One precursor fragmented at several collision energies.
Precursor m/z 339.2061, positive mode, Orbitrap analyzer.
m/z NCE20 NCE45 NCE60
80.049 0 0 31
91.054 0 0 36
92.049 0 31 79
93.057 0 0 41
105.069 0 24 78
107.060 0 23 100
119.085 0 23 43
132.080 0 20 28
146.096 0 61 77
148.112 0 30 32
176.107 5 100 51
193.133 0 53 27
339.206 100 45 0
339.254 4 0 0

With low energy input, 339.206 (C21H27N2O2+) is the prominent product ion; with high energy input, 107.060 (C6H7N2+) is.
{"adduct": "[M+H]+", "fragments": "193.133 C11H17N2O+; 176.107 C11H14NO+; 148.112 C10H14N+; 146.096 C10H12N+; 132.080 C9H10N+; 119.085 C9H11+; 107.060 C6H7N2+; 105.069 C8H9+", "formula": "C21H26N2O2", "smiles": "Cc1ccccc1CCC(=O)NC(c1cccnc1)C1CCOCC1"}
